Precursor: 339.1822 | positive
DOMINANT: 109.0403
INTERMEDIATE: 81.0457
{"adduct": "[M+H]+", "neutral_mass": "338.1743", "formula": "C19H22N4O2", "smiles": "Cn1cnc(C(=O)N2CC(CCN3CCCC3=O)c3ccccc32)c1", "instrument": "Bruker timsTOF Pro 2", "collision_energy": "60 eV", "ccs": "174.9"}
